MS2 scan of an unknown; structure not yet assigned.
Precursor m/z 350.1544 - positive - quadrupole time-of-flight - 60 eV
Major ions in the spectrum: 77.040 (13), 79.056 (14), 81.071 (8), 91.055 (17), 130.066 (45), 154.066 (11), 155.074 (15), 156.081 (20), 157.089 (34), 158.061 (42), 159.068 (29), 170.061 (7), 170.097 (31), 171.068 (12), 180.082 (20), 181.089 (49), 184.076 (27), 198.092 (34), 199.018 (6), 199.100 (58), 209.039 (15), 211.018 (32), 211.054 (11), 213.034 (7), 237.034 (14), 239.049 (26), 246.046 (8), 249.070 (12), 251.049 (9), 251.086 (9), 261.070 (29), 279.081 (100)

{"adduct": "[M+H]+", "fragments": "279.081 C13H15N2O3S+; 261.070 C13H13N2O2S+; 239.049 C10H11N2O3S+; 199.100 C13H13NO+; 198.092 C13H12NO+; 184.076 C12H10NO+; 159.068 C10H9NO+; 158.061 C10H8NO+", "formula": "C17H23N3O3S", "groups": "amide; aniline nitrogen; sulfonamide; benzene ring; piperidine", "smiles": "c1(N2CCCC3(CC=CCC3)C2)ccc(S(N)(=O)=O)cc1C(N)=O"}
